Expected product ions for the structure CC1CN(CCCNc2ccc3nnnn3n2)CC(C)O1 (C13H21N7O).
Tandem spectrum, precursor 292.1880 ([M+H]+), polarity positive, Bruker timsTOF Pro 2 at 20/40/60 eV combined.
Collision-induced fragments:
128.1075 (100)
123.0919 (23)
142.1227 (21)
95.0603 (20)
123.0671 (18)
126.0919 (16)
151.0981 (15)
70.0652 (15)
Ion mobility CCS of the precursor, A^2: 163.5
